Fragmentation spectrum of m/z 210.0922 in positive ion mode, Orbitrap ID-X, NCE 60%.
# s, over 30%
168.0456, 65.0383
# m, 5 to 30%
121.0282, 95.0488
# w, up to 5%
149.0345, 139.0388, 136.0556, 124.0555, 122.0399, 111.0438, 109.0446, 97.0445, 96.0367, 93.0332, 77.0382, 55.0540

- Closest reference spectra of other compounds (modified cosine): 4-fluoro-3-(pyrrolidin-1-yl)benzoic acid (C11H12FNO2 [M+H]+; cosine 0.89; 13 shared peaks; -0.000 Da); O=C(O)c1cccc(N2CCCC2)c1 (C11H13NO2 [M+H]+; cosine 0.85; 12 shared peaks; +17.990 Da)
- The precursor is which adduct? [M+H]+
- Exact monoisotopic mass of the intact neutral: 209.0852
- Assigned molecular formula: C11H12FNO2
- Product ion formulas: 168.0456 C8H7FNO2+, 121.0282 C7H5O2+, 95.0488 C6H7O+
- Proposed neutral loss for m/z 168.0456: C3H6
- Structural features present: carboxylic acid, aniline nitrogen, benzene ring, pyrrolidine, aryl fluoride
- Name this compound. 3-fluoro-4-pyrrolidinobenzoic acid
- Enter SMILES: O=C(O)c1ccc(N2CCCC2)c(F)c1
